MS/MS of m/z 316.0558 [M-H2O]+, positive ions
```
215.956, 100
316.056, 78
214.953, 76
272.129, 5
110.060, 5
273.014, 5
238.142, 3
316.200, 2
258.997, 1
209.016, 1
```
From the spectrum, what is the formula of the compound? C15H15ClN4OS. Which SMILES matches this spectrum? Cc1ccc(NC(=S)NNC(=O)Nc2ccc(Cl)cc2)cc1. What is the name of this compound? N-(4-chlorophenyl)-2-(4-toluidinocarbothioyl)hydrazinecarboxamide. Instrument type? Orbitrap ID-X. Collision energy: NCE 20%.
